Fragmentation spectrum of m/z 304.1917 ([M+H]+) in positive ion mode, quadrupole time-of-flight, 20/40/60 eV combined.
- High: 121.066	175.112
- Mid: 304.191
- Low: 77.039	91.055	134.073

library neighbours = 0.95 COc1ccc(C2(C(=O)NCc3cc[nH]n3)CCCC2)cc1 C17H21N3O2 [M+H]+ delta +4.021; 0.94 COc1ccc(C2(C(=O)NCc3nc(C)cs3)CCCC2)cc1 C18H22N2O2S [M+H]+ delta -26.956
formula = C18H25NO3
precursor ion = C18H26NO3+
smiles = COc1ccc(C2(C(=O)NCC3CCCO3)CCCC2)cc1
